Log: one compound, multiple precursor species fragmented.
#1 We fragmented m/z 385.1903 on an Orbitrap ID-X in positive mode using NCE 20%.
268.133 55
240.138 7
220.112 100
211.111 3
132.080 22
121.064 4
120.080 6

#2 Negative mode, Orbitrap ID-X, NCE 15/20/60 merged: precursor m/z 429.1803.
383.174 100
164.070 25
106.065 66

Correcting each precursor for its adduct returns 384.1830 from 385.1903 as [M+H]+, 384.1821 from 429.1803 as [M+HCOO]-.
Based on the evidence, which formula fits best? C25H24N2O2. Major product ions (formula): from the [M+HCOO]- precursor, 383.174 C25H23N2O2-; 164.070 C9H10NO2-; 106.065 C7H8N-. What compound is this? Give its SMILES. Cc1ccc(OCC(=O)NCC(c2ccccc2)c2c[nH]c3ccccc23)cc1.
